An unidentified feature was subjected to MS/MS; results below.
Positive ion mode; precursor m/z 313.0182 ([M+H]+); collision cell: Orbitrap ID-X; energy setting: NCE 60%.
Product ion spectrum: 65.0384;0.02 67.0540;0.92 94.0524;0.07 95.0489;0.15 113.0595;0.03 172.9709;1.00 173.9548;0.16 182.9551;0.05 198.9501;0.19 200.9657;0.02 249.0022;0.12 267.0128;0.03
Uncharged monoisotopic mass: 312.0110
Calculated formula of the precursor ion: C12H14BrN2O3+
Top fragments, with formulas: 249.0022 C11H10BrN2+, 198.9501 C6H4BrN2O+, 182.9551 C6H4BrN2+, 172.9709 C5H6BrN2+, 95.0489 C6H7O+, 94.0524 C5H6N2+, 67.0540 C5H7+
Anyone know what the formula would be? C12H13BrN2O3
Identify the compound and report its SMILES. O=C(O)C1CCC(C(=O)Nc2ccc(Br)cn2)C1
